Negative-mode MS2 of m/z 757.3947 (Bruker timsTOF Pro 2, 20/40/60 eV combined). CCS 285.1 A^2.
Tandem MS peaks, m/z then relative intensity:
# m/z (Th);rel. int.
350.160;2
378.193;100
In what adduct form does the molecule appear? [2M-H]-. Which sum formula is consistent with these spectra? C21H25N5O2. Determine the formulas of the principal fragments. 378.193 C21H24N5O2-. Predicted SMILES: c1(C(=O)N2CCC(c3ccnn3CC)CC2)ccc2c(c1)[nH]c(=O)n2C1CC1. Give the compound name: 1-cyclopropyl-5-[4-(1-ethyl-1H-pyrazol-5-yl)piperidine-1-carbonyl]-2,3-dihydro-1H-1,3-benzodiazol-2-one.
